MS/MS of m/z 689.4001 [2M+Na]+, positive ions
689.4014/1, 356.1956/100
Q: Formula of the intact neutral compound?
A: C18H27N3O3
Q: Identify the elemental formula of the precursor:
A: C36H54N6NaO6+
Q: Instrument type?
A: Bruker timsTOF Pro 2
Q: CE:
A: stepped 20/40/60 eV
Q: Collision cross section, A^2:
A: 271.4
